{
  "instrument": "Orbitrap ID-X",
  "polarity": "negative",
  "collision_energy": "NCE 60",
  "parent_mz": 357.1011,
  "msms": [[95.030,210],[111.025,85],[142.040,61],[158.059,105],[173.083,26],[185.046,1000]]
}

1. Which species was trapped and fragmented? [M+HCOO]-
2. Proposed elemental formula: C16H13FN4O2
3. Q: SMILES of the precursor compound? COc1ccc(F)cc1C(=O)Nc1cccc(-c2ncn[nH]2)c1
